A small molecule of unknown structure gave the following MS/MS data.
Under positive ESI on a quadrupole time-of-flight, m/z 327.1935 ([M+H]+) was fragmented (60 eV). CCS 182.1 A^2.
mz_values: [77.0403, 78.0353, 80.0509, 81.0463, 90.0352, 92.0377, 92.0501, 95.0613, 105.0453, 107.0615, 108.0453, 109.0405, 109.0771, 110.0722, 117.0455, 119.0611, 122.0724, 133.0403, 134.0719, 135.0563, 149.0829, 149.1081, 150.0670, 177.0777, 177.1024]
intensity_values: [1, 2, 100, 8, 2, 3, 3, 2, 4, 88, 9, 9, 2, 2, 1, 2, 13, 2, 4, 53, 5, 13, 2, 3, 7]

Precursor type [M+H]+; M(neutral) = 327.1935 - 1.0073 = 326.1862 Da.
Only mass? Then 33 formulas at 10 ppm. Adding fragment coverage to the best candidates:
C14H23FN6O2 -1.3 ppm, 100%
C17H22N6O +2.2 ppm, 100%
C15H27N4O2P -2.9 ppm, 100%
C14H26N6OS -8.1 ppm, 100%
Candidate C17H22N6O preferred (+2.2 ppm, RDBE 10); candidates such as C14H23FN6O2 achieve the same coverage only with more heteroatom kinds.
The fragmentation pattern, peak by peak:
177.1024 C10H13N2O+, loss of C7H10N4
177.0777 C8H9N4O+, loss of C9H14N2
149.1081 C9H13N2+, loss of C8H10N4O
149.0829 C7H9N4+, loss of C10H14N2O
135.0563 C7H7N2O+, loss of C10H16N4
134.0719 C7H8N3+, loss of C10H15N3O
122.0724 C6H8N3+, loss of C11H15N3O
107.0615 C6H7N2+, loss of C11H16N4O
105.0453 C6H5N2+, loss of C11H18N4O
The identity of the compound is CCCn1ncc(C(=O)N2CCc3nc(N)ncc3C2)c1C1CC1, formula C17H22N6O.
